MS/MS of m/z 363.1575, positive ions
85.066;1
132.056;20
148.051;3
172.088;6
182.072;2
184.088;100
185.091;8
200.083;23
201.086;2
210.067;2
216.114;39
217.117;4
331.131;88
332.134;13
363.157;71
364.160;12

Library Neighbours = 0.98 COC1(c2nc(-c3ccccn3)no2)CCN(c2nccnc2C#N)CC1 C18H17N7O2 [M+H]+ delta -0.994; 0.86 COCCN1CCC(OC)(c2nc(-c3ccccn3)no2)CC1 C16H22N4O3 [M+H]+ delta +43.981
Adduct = [M+H]+
Neutral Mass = 362.1491
Formula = C19H18N6O2
Precursor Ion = C19H19N6O2+
Fragments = 331.131 C18H15N6O+, 216.114 C12H14N3O+, 200.083 C11H10N3O+, 184.088 C11H10N3+, 132.056 C7H6N3+
Groups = methoxy, nitrile, pyridine, piperidine
Smiles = COC1(c2nc(-c3ccccn3)no2)CCN(c2ncccc2C#N)CC1
Instrument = Bruker timsTOF Pro 2
Collision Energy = 20 eV
Ccs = 180.3
